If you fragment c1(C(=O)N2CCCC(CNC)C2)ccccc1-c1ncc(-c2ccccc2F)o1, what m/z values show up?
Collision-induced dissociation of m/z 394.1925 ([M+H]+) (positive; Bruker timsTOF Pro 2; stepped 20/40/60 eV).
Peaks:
266.063:100.0 (C16H9FNO2+)
394.193:40.0 (C23H25FN3O2+)
104.026:15.6
105.034:5.6 (C7H5O+)
123.025:2.7
Collision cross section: 192.5
